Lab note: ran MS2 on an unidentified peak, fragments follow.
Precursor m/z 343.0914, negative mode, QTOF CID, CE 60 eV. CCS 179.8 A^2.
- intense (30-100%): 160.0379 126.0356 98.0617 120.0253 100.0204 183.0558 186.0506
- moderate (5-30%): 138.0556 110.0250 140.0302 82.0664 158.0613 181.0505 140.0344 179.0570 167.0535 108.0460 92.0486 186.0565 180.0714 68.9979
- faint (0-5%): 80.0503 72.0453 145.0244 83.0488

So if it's [M-H]-, the molecule itself is 343.0914 + 1.0073 = 344.0987 Da.
Accurate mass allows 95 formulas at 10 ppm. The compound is C15H15F3N2O4 (+0.8 ppm, 8 rings plus double bonds).
Reading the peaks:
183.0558 C11H7N2O-, loss of C4H7F3O3
160.0379 C7H5F3N-, loss of C8H9NO4
158.0613 C10H8NO-, loss of C5H6F3NO3
140.0302 C7H4F2N-, loss of C8H10FNO4
138.0556 C7H8NO2-, loss of C8H6F3NO2
120.0253 C7H3FN-, loss of C8H11F2NO4
110.0250 C5H4NO2-, loss of C10H10F3NO2
98.0617 C5H8NO-, loss of C10H6F3NO3
82.0664 C5H8N-, loss of C10H6F3NO4
Putative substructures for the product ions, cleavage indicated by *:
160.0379 *N(*)c1ccccc1C(F)(F)F
158.0613 *c1ccccc1N1CCC(*)C1=O
What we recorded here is 2-methyl-2-({2-oxo-1-[2-(trifluoromethyl)phenyl]pyrrolidin-3-yl}carbamoyl)acetic acid, with formula C15H15F3N2O4 and SMILES CC(C(=O)O)C(=O)NC1CCN(c2ccccc2C(F)(F)F)C1=O.
